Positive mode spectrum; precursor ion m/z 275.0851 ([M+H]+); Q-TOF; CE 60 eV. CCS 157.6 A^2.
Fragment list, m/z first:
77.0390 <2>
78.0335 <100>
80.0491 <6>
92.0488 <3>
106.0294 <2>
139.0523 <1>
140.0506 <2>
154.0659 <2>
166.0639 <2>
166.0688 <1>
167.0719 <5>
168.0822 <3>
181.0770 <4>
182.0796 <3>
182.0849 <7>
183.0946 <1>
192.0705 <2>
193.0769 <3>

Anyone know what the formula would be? C14H14N2O2S. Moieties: amide; benzene ring; pyridine. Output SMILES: CS(=O)Cc1ccccc1NC(=O)c1ccccn1.
